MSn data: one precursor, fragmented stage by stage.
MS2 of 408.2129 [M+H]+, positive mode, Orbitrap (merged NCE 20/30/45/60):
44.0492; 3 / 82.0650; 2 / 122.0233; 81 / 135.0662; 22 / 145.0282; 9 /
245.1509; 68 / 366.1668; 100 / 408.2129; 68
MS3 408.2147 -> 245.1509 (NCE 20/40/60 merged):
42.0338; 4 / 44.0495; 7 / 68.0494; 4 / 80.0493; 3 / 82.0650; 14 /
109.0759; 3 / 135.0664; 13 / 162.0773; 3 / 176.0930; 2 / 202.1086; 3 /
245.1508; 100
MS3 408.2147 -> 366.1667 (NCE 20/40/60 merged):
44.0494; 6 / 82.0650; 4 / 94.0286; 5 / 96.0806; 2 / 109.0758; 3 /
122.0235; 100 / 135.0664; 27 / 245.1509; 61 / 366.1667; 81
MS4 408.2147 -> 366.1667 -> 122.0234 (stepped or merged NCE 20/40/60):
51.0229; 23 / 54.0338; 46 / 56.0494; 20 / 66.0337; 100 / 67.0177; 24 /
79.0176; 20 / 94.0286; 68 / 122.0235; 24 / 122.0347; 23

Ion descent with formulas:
C21H26N7O2+ -(C9H9NO2)-> C12H17N6+
C21H26N7O2+ -(C3H6)-> C18H20N7O2+ -(C12H16N6)-> C6H4NO2+
FORMULA	C21H25N7O2
SMILES	Cc1nnc2ccc(N3CC4CN(C(=O)c5ccc(OC(C)C)nc5)CC4C3)nn12
